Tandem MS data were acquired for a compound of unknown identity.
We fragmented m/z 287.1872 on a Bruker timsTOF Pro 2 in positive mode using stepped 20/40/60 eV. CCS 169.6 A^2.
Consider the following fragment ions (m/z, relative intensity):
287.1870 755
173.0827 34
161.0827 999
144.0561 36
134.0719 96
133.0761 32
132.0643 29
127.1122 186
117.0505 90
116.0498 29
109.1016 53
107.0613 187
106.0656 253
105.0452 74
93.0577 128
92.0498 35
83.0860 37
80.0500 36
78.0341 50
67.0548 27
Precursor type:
[M+H]+
Base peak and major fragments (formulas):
161.0827 C8H9N4+, 127.1122 C8H15O+, 107.0613 C6H7N2+, 106.0656 C7H8N+, 93.0577 C6H7N+
What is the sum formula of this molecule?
C16H22N4O
Any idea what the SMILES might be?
CC(CC1CCOCC1)Nc1c[nH]nc1-c1ccccn1
